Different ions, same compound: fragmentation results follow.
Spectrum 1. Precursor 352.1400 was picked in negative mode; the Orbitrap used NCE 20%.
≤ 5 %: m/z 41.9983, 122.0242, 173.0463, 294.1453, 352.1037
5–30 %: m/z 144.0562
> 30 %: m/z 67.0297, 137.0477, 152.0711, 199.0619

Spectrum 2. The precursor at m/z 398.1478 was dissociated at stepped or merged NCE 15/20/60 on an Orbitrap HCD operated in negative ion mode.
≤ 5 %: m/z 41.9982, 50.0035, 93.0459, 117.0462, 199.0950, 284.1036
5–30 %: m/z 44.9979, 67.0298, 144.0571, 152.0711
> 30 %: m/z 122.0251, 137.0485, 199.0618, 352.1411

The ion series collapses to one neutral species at 353.1473 from 352.1400 as [M-H]-, 353.1496 from 398.1478 as [M+HCOO]-.
Q: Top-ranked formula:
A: C18H19N5O3
Q: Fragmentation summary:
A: from the [M-H]- precursor, 199.0619 C10H7N4O-; 152.0711 C8H10NO2-; 144.0562 C8H6N3-; 67.0297 C3H3N2-
Q: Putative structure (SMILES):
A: n1cccc(CNC(=O)Nc2cc(OC)ccc2OC)c1-n1ccnc1
